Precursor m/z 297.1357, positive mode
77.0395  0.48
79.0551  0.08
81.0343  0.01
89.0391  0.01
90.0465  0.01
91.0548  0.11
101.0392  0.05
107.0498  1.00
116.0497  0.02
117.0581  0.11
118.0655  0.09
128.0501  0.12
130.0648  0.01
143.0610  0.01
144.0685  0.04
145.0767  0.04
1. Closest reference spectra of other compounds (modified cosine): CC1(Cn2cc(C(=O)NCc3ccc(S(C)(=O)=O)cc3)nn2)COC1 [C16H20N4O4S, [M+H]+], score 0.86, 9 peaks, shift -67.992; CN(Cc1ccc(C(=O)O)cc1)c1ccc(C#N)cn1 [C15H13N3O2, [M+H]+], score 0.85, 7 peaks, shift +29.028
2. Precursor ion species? [M+H]+
3. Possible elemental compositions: C10H22Cl2N6 (+0.4 ppm), C16H16N4O2 (+3.7 ppm), C13H22F2O3S (+9.0 ppm), C13H17F5N2 (-9.3 ppm), C21H16N2 (-9.9 ppm); 30 CHNOPSFCl formulas within 10 ppm
4. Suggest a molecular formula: C16H16N4O2
5. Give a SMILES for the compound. OCc1cn(-c2ccc(NCc3ccc(O)cc3)cc2)nn1
6. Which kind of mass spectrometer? Bruker timsTOF Pro 2
7. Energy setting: 60 eV
